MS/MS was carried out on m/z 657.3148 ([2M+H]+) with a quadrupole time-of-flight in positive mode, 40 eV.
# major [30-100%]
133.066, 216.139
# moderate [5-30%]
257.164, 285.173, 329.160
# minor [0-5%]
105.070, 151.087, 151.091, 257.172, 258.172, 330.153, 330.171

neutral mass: 328.1535
precursor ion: C34H41N8O6+
fragments: 329.160 C17H21N4O3+; 285.173 C16H21N4O+; 216.139 C14H18NO+; 133.066 C9H9O+
formula: C17H20N4O3
rdbe: 10
groups: carboxylic acid; amide; benzene ring; piperidine
smiles: Cc1ccc(C(=O)N2CCCC(n3cc(C(=O)O)nn3)C2)cc1C
